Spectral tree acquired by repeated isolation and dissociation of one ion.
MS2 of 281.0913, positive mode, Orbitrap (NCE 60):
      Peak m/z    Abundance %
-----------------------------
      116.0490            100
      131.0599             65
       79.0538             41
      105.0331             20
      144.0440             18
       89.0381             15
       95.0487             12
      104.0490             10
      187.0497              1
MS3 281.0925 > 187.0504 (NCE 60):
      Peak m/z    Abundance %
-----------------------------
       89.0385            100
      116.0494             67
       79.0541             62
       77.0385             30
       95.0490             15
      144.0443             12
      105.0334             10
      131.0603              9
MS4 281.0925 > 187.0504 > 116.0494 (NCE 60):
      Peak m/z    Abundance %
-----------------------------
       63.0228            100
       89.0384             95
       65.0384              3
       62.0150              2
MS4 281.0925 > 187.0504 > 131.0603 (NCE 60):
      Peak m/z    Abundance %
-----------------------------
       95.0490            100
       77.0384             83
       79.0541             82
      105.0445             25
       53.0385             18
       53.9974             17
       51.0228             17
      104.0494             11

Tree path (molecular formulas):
C16H13N2O3+ -(C6H6O)-> C10H7N2O2+ -(C2HNO2)-> C8H6N+
C16H13N2O3+ -(C6H6O)-> C10H7N2O2+ -(C2O2)-> C8H7N2+
Name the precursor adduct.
[M+H]+
Neutral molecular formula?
C16H12N2O3
Canonical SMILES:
NC(=O)c1nc(-c2ccccc2)oc1Oc1ccccc1
